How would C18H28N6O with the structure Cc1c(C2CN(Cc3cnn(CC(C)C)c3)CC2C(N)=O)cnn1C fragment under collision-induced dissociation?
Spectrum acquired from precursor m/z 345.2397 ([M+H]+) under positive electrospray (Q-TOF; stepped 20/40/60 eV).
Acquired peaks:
[137.108] 1.000 = C8H13N2+
[81.046] 0.465 = C4H5N2+
[345.241] 0.146 = C18H29N6O+
[207.125] 0.021 = C10H15N4O+
CCS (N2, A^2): 190.7
